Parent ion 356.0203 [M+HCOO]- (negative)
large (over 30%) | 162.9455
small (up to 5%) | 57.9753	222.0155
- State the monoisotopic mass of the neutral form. 311.0221
- What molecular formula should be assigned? C12H13N3OS3
- RDBE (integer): 8
- Compound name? 3-{[3-(methylsulfanyl)-1,2,4-thiadiazol-5-yl]sulfanyl}-N-phenylpropanamide
- Structure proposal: CSc1nsc(SCCC(=O)Nc2ccccc2)n1
- Instrument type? Orbitrap ID-X
- Energy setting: NCE 20
